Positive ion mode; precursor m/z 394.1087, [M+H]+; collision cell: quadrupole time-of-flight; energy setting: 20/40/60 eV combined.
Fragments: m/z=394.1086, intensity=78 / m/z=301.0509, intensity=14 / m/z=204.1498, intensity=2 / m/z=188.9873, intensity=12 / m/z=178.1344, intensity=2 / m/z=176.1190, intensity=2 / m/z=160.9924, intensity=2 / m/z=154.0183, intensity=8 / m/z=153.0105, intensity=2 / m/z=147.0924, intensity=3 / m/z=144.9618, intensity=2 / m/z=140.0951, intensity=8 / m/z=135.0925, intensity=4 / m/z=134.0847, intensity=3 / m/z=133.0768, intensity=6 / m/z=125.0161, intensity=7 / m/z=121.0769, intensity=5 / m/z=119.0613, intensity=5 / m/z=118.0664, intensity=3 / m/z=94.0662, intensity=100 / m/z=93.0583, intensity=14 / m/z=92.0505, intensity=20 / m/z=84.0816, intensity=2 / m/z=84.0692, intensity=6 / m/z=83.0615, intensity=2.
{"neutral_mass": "393.1011", "precursor_ion": "C19H22Cl2N3O2+", "formula": "C19H21Cl2N3O2", "groups": "amide; tertiary amine; benzene ring; pyridine; piperazine; aryl chloride", "smiles": "CC(Oc1cccc(Cl)c1Cl)C(=O)N1CCN(Cc2cccnc2)CC1"}
